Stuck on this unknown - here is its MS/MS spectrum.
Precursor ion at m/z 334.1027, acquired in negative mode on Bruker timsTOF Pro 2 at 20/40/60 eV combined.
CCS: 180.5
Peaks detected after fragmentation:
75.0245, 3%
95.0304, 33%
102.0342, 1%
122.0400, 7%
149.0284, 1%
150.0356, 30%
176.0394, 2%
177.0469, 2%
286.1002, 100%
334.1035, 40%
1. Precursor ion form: [M-H]-
2. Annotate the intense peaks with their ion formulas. 286.1002 C15H13FN3O2-, 95.0304 C6H4F-
3. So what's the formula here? C16H18FN3O2S
4. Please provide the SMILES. CSCC1CCCN1C(=O)c1nn(-c2cccc(F)c2)cc1O
5. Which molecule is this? 1-(3-fluorophenyl)-3-{2-[(methylsulfanyl)methyl]pyrrolidine-1-carbonyl}-1H-pyrazol-4-ol
